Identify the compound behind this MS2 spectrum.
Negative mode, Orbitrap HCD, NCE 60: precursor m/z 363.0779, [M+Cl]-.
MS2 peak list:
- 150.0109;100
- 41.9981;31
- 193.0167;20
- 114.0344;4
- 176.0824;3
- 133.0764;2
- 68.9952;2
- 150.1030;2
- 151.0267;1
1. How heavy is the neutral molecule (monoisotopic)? 328.1091
2. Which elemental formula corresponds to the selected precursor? C17H17Cl2N4O-
3. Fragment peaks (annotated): 193.0167 C9H6ClN2O-, 176.0824 C9H10N3O-, 150.0109 C8H5ClN-, 114.0344 C8H4N-, 41.9981 CNO-
4. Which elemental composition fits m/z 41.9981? CNO-
5. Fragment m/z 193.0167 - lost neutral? C8H11ClN2
6. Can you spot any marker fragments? 41.9981 = cyanate
7. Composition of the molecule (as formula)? C17H17ClN4O
8. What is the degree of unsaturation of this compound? 11
9. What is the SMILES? O=C(c1cc2cc(Cl)ccc2[nH]1)N1CCCCC1c1ncc[nH]1
10. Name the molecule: 5-chloro-2-[2-(1H-imidazol-2-yl)piperidine-1-carbonyl]-1H-indole
